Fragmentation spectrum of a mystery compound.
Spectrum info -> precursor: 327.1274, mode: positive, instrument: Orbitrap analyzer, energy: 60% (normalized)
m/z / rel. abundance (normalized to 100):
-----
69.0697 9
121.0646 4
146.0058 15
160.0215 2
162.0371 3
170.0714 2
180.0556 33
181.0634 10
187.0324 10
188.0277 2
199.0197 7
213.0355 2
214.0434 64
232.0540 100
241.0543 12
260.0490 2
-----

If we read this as [M+H]+, the neutral should be 327.1274 - 1.0073 = 326.1201 Da.
Exam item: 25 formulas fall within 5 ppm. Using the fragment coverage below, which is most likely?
C17H18N4OS 0.0 ppm, 99%
C11H17F3N4O4 -0.2 ppm, 80%
C9H19F5N4OS +0.5 ppm, 79%
Fragment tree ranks C17H18N4OS first (0.0 ppm, RDBE 11).
Key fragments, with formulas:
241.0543 C12H9N4S+, loss of C5H10O
214.0434 C11H8N3S+, loss of C6H11NO
199.0197 C10H5N3S+, loss of C7H14NO
69.0697 C5H9+, loss of C12H10N4OS
We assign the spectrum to N-CYCLOPENTYL-7-METHYL-2-(THIOPHEN-2-YL)PYRAZOLO[1,5-A]PYRIMIDINE-5-CARBOXAMIDE, formula C17H18N4OS, SMILES C(=O)(NC1CCCC1)c1cc(C)n2nc(-c3cccs3)cc2n1.
